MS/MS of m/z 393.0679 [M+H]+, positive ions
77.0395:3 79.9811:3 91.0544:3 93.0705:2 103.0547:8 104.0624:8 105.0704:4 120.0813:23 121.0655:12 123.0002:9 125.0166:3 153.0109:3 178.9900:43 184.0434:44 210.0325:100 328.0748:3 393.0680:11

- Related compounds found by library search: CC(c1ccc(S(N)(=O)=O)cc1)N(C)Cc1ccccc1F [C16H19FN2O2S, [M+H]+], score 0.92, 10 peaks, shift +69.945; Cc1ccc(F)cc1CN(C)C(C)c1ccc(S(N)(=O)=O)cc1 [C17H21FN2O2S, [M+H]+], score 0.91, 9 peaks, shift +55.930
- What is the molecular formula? C18H17ClN2O4S
- MS2 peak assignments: 210.0325 C10H9ClNO2+, 184.0434 C8H10NO2S+, 178.9900 C9H4ClO2+
- Which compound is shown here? 5-chloro-N-methyl-N-[1-(4-sulfamoylphenyl)ethyl]-1-benzofuran-2-carboxamide
- Elucidated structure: o1c(C(=O)N(C)C(C)c2ccc(S(N)(=O)=O)cc2)cc2cc(Cl)ccc12
- Instrument: Bruker timsTOF Pro 2
- Collision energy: stepped 20/40/60 eV
- Collision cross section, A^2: 198.1
